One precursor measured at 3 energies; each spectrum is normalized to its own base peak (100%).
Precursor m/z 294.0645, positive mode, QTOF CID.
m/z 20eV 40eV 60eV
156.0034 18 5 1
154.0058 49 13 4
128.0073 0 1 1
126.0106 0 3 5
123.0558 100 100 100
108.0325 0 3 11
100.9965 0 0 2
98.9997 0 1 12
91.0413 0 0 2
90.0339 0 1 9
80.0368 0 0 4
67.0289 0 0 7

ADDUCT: [M+H]+
FRAGMENTS: 154.0058 C7H5ClNO+; 123.0558 C6H7N2O+
FORMULA: C13H12ClN3O3
SMILES: c1(Cl)cc(NC(=O)c2cc(CC)[nH]n2)ccc1C(=O)O
